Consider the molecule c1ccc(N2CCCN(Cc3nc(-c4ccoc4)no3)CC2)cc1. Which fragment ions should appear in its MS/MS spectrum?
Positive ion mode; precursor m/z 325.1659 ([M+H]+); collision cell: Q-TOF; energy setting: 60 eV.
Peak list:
INTENSE (> 30 %): 77.039 [C6H5+],104.050 [C7H6N+],117.058 [C8H7N+],132.081 [C9H10N+],144.081 [C10H10N+],146.097 [C10H12N+]
MODERATE (5–30 %): 82.066 [C5H8N+],84.081 [C5H10N+],91.055 [C7H7+],106.066 [C7H8N+],115.054 [C9H7+],118.065 [C8H8N+],120.081 [C8H10N+],130.066 [C9H8N+],131.073 [C9H9N+],143.073 [C10H9N+]
CCS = 172.0
